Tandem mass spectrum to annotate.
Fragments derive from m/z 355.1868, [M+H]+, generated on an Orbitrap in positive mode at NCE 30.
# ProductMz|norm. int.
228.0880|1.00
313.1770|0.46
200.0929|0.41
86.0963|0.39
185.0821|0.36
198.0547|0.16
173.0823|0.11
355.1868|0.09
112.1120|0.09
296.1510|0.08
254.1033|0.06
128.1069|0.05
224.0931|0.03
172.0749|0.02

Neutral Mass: 354.1804
Precursor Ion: C18H23N6O2+
Fragments: 313.1770 C16H21N6O+, 296.1510 C16H18N5O+, 254.1033 C13H12N5O+, 228.0880 C11H10N5O+, 200.0929 C10H10N5+, 128.1069 C7H14NO+, 112.1120 C7H14N+, 86.0963 C5H12N+
Neutral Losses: C2H2O (ketene) to 313.1770
Formula: C18H22N6O2
Rdbe: 11
Groups: amide, benzene ring
Smiles: CC(=O)NC(CC(C)C)c1nc(Cc2nncn2-c2ccccc2)no1
